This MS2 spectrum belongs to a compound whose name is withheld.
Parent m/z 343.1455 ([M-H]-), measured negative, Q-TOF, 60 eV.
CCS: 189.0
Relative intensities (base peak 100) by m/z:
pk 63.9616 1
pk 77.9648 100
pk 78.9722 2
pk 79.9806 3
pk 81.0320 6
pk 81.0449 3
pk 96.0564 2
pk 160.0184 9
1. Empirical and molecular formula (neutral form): C14H24N4O4S
2. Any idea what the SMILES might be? COCC1(CNC(=O)c2cnn(C)c2S(N)(=O)=O)CCCCC1
3. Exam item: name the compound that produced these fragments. N-{[1-(methoxymethyl)cyclohexyl]methyl}-1-methyl-5-sulfamoyl-1H-pyrazole-4-carboxamide
